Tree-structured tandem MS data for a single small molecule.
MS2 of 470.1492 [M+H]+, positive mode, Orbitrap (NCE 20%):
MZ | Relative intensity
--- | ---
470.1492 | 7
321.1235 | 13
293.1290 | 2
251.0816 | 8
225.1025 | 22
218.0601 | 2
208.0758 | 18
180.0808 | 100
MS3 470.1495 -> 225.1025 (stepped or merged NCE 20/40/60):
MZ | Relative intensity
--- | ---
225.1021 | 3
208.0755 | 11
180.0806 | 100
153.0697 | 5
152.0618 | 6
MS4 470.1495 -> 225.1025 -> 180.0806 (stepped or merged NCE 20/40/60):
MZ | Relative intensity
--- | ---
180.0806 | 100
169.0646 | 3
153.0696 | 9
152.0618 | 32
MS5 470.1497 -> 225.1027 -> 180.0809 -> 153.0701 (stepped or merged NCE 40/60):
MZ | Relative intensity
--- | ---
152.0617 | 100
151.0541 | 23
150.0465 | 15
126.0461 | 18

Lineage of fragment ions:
C22H21F5N3O3+ -(C8H8F5NO2)-> C14H13N2O+ -(CH3NO)-> C13H10N+ -(CHN)-> C12H9+
1. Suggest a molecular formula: C22H20F5N3O3
2. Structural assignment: CC(C)(C(=O)NCC(F)(F)C(F)(F)F)C(=O)NC1C(=O)Nc2ccccc2-c2ccccc21
